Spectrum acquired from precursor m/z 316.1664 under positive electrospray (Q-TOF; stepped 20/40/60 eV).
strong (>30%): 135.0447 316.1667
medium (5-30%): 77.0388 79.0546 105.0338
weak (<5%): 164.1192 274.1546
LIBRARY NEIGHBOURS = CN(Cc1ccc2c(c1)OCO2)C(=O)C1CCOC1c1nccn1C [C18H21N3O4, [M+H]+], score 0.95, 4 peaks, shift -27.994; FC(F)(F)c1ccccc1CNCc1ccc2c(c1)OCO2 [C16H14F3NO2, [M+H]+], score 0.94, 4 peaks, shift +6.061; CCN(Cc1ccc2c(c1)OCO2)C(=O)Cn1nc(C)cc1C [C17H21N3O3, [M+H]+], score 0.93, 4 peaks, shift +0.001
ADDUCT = [M+H]+
CANDIDATE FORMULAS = C12H24F3N3OS (-0.3 ppm), C17H21N3O3 (+2.6 ppm), C11H22N7O2P (+5.9 ppm), C10H18FN9O2 (+7.5 ppm); 33 CHNOPSFCl formulas within 10 ppm
FORMULA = C17H21N3O3
GROUPS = secondary amine; benzene ring
SMILES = n1nc(CC2CCC(NCc3cccc4c3OCO4)C2)oc1C
